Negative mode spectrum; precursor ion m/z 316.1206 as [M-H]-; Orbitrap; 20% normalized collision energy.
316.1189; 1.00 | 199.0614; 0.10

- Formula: C18H15N5O
- Which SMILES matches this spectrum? C1c2ccccc2CN1Cc1nc2c3c(cccc3n1)C(=O)NN2
